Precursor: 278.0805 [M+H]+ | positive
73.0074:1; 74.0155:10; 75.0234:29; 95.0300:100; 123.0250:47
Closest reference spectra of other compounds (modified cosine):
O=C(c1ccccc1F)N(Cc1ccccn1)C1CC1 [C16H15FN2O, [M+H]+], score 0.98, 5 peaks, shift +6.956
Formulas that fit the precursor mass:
C12H11F4NO2 (+2.3 ppm), C11H16ClNO5 (+5.5 ppm), C9H12FN3O6 (+8.0 ppm), C7H14F3N3O3S (+8.8 ppm); 37 CHNOPSFCl formulas within 10 ppm
Formula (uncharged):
C12H11F4NO2
Structure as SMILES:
C(F)(F)(F)C1(O)CCN(C(=O)c2ccccc2F)C1
Name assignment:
1-(2-fluorobenzoyl)-3-(trifluoromethyl)pyrrolidin-3-ol
MS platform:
Bruker timsTOF Pro 2
CE:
60 eV
CCS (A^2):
151.9
